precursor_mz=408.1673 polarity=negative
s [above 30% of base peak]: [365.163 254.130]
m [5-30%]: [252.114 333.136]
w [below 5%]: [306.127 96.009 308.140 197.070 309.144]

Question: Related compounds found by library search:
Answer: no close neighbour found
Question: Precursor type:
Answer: [M-H]-
Question: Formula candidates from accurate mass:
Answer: C21H23N5O4 (-1.0 ppm), C20H26F2N3O2P (+3.7 ppm), C20H34Cl2FNS (-6.7 ppm), C22H29F2NS2 (+8.9 ppm), C19H33Cl2NO4 (-10.0 ppm); 111 CHNOPSFCl formulas within 10 ppm
Question: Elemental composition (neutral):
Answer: C21H23N5O4
Question: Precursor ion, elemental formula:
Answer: C21H22N5O4-
Question: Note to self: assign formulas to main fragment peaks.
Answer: 365.163 C20H21N4O3-, 333.136 C19H17N4O2-, 254.130 C15H16N3O-, 252.114 C15H14N3O-
Question: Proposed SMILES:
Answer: COc1ccccc1-c1ccnc(C2CCN(C(=O)CC3NC(=O)NC3=O)CC2)n1
Question: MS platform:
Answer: Bruker timsTOF Pro 2
Question: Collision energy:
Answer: 40 eV
Question: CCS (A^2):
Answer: 197.8
